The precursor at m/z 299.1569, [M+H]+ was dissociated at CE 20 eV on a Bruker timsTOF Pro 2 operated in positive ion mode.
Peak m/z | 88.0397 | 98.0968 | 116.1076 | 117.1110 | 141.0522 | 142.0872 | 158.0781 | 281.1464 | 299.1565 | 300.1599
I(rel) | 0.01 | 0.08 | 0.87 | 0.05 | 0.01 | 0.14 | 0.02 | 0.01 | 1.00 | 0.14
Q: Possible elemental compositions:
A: C15H20F2N2O2 (+1.1 ppm), C17H24ClFO (-1.2 ppm), C10H18N8O3 (-1.9 ppm), C10H23FN4O3S (+7.2 ppm), C21H18N2 (+8.8 ppm); 24 CHNOPSFCl formulas within 10 ppm
Q: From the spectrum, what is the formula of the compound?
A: C15H20F2N2O2
Q: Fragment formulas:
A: 142.0872 C7H12NO2+; 116.1076 C6H14NO+; 98.0968 C6H12N+
Q: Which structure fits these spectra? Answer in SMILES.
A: O=C(NCCc1cc(F)ccc1F)N1CCCC(CO)C1
